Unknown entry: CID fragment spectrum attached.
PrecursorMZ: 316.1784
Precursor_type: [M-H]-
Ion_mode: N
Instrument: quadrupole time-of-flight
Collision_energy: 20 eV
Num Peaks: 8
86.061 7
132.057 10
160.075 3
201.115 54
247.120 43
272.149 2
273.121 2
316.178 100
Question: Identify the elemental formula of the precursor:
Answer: C16H22N5O2-
Question: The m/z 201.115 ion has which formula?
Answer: C11H13N4-
Question: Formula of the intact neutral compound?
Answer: C16H23N5O2
Question: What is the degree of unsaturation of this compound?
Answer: 8
Question: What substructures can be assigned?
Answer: amide, aniline nitrogen, pyridine, morpholine, pyrazole
Question: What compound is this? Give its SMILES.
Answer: c12cnn(C)c1nccc2NC(C(=O)N1CCOCC1)C(C)C
